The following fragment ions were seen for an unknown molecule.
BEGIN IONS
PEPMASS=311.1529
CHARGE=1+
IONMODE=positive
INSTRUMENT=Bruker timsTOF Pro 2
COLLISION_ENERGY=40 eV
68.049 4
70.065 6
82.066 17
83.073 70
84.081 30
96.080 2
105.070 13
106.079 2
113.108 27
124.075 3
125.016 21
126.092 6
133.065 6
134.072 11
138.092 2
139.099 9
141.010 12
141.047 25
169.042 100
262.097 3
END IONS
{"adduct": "[M+H]+", "formula": "C16H23ClN2O2", "smiles": "CNC1CCN(C(=O)C(C)Oc2ccc(Cl)cc2C)CC1"}
